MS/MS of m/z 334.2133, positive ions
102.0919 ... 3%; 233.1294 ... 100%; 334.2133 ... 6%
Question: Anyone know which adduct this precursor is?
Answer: [M+H]+
Question: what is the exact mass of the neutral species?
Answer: 333.2052
Question: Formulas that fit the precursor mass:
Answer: C11H27N9OS (+0.3 ppm), C18H27N3O3 (+2.3 ppm), C16H32NO4P (-2.6 ppm), C13H25F2N7O (-8.5 ppm), C15H28F5NO (-9.2 ppm); 18 CHNOPSFCl formulas within 10 ppm
Question: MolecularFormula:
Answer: C18H27N3O3
Question: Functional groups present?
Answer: methoxy, aniline nitrogen, urea, benzene ring, morpholine, pyrrolidine
Question: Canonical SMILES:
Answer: COc1cccc(N2CCC(CNC(=O)N3CCOC(C)C3)C2)c1
Question: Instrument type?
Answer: Bruker timsTOF Pro 2
Question: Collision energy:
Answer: 20 eV
Question: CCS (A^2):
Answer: 183.0
